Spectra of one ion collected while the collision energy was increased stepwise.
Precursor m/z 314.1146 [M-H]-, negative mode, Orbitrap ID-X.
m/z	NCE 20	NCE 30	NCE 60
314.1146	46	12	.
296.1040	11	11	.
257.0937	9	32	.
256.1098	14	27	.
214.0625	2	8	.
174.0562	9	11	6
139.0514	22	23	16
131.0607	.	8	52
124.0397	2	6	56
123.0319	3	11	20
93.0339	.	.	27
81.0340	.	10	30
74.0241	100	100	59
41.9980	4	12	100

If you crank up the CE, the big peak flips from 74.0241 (C2H4NO2-) to 41.9980 (CNO-).
Question: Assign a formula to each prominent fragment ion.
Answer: 296.1040 C16H14N3O3-; 257.0937 C14H13N2O3-; 256.1098 C14H14N3O2-; 174.0562 C10H8NO2-; 131.0607 C8H7N2-; 124.0397 C6H6NO2-; 123.0319 C6H5NO2-; 93.0339 C6H5O-
Question: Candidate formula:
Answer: C16H17N3O4
Question: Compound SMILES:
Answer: c1(OCC(N)=O)ccccc1C(C)=NNC(=O)c1ccoc1C
